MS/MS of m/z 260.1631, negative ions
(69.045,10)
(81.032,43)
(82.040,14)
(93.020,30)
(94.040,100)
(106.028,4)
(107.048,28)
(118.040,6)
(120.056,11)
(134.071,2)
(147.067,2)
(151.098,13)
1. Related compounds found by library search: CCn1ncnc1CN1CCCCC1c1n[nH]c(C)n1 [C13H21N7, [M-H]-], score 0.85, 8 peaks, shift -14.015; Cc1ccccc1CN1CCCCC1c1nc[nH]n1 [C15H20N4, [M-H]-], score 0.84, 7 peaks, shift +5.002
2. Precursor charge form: [M-H]-
3. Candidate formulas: C14H22F3N (-0.2 ppm), C12H19N7 (+0.7 ppm), C9H20FN7O (-3.7 ppm), C11H24ClN5 (-6.3 ppm), C16H23NO2 (-9.6 ppm); 6 CHNOPSFCl formulas within 10 ppm
4. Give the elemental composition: C12H19N7
5. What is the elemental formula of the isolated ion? C12H18N7-
6. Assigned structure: c1(CN2CCCCC2c2nc[nH]n2)ncnn1CC
7. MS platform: Bruker timsTOF Pro 2
8. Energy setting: 60 eV
9. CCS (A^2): 169.8
